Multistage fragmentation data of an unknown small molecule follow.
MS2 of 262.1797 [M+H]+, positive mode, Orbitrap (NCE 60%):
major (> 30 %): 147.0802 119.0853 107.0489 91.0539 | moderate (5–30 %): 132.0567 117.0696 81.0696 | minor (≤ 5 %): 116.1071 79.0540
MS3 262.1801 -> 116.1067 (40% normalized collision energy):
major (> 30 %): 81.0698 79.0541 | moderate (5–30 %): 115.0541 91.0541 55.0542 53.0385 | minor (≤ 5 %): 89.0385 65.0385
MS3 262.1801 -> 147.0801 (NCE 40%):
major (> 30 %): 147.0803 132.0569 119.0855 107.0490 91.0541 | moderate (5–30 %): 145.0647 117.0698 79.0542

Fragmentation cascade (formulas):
C16H24NO2+ -(C10H10O)-> C6H14NO+
C16H24NO2+ -(C6H13NO)-> C10H11O+
1. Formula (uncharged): C16H23NO2
2. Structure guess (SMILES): Oc1ccc2c(c1)C(NC1CCC(O)CC1)CCC2
